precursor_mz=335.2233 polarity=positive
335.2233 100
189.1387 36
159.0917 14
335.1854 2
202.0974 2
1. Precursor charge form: [M+H]+
2. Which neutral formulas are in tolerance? C21H26N4 (+0.8 ppm), C13H27F5N4 (+1.3 ppm), C18H27FN4O (-2.6 ppm), C20H31ClN2 (-4.6 ppm), C20H30O4 (+4.8 ppm); 10 CHNOPSFCl formulas within 5 ppm
3. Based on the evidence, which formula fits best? C21H26N4
4. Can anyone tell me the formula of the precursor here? C21H27N4+
5. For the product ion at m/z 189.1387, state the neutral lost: C9H10N2
6. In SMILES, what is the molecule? CCn1c(CN2CCN(Cc3ccccc3)CC2)nc2ccccc21
7. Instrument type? Orbitrap ID-X
8. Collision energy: 20% (normalized)
